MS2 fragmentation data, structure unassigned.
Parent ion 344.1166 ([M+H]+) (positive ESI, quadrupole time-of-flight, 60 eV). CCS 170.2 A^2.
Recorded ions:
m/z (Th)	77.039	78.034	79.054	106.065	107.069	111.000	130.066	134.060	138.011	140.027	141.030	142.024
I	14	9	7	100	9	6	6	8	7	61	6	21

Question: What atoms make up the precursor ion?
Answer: C18H19ClN3O2+
Question: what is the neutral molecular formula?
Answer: C18H18ClN3O2
Question: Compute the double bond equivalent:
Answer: 11
Question: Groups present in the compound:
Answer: amide; lactam; benzene ring; pyridine; aryl chloride
Question: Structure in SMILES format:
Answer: O=C(CCc1ccncc1)NC1CCN(c2cccc(Cl)c2)C1=O
